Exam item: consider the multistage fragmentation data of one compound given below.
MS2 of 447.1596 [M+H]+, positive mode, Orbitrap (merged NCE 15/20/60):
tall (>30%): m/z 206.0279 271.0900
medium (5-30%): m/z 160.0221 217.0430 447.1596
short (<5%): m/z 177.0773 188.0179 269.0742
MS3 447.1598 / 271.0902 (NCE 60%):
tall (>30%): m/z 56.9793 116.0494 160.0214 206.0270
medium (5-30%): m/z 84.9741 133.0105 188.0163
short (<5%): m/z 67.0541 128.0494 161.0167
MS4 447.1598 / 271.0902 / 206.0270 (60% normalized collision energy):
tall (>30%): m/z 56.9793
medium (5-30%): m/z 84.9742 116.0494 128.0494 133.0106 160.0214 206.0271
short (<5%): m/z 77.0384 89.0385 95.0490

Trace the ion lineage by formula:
C23H23N6O2S+, minus C8H8N4O gives C15H15N2OS+
FORMULA: C23H22N6O2S
SMILES: c1(-c2csc(C(=O)N3CCC(Oc4ncc(-c5cnn(C)c5)cn4)CC3)n2)ccccc1
